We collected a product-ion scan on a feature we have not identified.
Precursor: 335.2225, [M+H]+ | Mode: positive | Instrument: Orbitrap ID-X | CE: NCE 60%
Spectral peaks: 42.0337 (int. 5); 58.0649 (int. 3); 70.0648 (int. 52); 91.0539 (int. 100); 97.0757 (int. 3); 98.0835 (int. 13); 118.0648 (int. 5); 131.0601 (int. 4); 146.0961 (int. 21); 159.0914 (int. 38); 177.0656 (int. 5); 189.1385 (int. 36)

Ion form [M+H]+; neutral M computed as 335.2225 - 1.0073 = 334.2152.
Mass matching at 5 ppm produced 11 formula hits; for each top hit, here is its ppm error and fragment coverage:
C11H24F2N10 -0.4 ppm, 74%
C21H26N4 -1.6 ppm, 98%
C20H30O4 +2.4 ppm, 35%
C18H27FN4O -5.0 ppm, 98%
Candidate C21H26N4 preferred (-1.6 ppm, RDBE 11); candidates such as C18H27FN4O achieve the same coverage only with more heteroatom kinds.
Fragment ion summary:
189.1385 C12H17N2+, loss of C9H10N2
159.0914 C10H11N2+, loss of C11H16N2
146.0961 C10H12N+, loss of C11H15N3
131.0601 C8H7N2+, loss of C13H20N2
118.0648 C8H8N+, loss of C13H19N3
98.0835 C5H10N2+, loss of C16H17N2
91.0539 C7H7+, loss of C14H20N4; benzyl/tropylium
70.0648 C4H8N+, loss of C17H19N3
42.0337 C2H4N+, loss of C19H23N3
Here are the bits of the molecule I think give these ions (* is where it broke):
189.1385 *CN1CCN(Cc2ccccc2)CC1
159.0914 *Cc1nc2ccccc2n1CC
91.0539 *Cc1ccccc1
Output: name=2-[(4-benzylpiperazin-1-yl)methyl]-1-ethylbenzimidazole; formula=C21H26N4; smiles=CCn1c(CN2CCN(Cc3ccccc3)CC2)nc2ccccc21
